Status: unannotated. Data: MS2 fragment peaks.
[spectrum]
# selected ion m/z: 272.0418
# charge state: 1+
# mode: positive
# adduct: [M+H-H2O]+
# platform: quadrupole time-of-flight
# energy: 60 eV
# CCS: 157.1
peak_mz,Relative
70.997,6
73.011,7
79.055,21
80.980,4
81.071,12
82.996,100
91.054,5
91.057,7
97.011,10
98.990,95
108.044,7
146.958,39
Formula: C11H15NO4S2
Groups: carboxylic acid, sulfonamide, thiophene
Smiles: C1C(CC(=O)O)CCC1NS(=O)(=O)c1cccs1
